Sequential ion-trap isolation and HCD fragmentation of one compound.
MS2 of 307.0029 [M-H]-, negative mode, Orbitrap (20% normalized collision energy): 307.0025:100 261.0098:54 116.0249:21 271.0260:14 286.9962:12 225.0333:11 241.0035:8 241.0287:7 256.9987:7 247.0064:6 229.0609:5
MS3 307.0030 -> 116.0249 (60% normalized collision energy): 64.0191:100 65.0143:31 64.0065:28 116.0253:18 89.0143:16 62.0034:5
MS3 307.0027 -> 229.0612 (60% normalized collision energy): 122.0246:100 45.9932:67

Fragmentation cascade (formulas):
C12H5ClFN4O3- -(C6H3ClFNO3)-> C6H2N3-
{"formula": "C12H6ClFN4O3", "smiles": "O=[N+]([O-])c1c(Nc2cc(F)cc(Cl)c2)ccc2nonc12"}
